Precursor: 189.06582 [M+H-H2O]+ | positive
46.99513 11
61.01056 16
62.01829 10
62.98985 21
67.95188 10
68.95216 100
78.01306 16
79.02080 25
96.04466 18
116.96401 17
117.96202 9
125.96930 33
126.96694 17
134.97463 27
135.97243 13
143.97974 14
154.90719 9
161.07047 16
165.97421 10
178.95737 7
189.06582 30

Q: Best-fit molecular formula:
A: C10H10N2O3
Q: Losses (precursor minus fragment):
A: CO (carbon monoxide) to 161.07047
Q: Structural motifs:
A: carboxylic acid
Q: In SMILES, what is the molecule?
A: CC1(C(=O)O)CC(=O)N=C2C=CC=CN21
Q: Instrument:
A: Orbitrap ID-X
Q: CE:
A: stepped or merged NCE 20/30/60
